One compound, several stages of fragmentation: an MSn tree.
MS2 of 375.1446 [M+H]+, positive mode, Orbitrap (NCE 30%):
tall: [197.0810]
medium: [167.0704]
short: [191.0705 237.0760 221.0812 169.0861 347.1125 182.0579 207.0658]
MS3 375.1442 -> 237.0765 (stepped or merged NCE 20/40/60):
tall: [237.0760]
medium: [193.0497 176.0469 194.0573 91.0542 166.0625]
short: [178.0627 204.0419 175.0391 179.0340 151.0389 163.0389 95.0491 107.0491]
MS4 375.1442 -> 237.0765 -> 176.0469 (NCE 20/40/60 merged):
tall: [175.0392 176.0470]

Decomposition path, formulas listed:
C20H23O7+ -(C8H10O2)-> C12H13O5+ -(C2H5O2)-> C10H8O3+
Candidate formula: C20H22O7. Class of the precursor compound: Isoflavonoids / Furanoisoflavonoids. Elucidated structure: COc1cc2c(cc1OC)C1Oc3c(cc(OC)c(OC)c3OC)C1CO2. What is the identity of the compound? 2,3,8,9,10-pentamethoxy-6a,11a-dihydro-6H-[1]benzofuro[3,2-c]chromene.
